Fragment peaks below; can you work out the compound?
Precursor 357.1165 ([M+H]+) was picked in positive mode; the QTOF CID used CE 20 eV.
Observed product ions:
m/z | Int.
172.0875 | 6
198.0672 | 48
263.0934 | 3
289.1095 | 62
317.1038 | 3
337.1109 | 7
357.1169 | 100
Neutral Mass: 356.1085
Fragments: 337.1109 C18H14FN4O2+; 172.0875 C10H10N3+
Neutral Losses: FH (hydrogen fluoride) to 337.1109
Formula: C18H14F2N4O2
Smiles: O=C(Nc1cccc(OC(F)F)c1)c1ccc(Nc2ncccn2)cc1
Name: N-[3-(difluoromethoxy)phenyl]-4-[(pyrimidin-2-yl)amino]benzamide
